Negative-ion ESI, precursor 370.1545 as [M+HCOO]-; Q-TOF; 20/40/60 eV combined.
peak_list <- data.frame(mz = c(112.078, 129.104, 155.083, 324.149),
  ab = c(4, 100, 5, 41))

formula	C16H24ClN3O2
smiles	N(C(=O)NC(C)C(=O)NCCC)C(CC)c1ccc(Cl)cc1
